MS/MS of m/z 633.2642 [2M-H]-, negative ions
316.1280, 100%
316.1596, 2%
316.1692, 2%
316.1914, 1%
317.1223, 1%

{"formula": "C14H18F3N3O2", "precursor_ion": "C28H35F6N6O4-", "instrument": "Bruker timsTOF Pro 2", "collision_energy": "20 eV", "ccs": "234.5"}
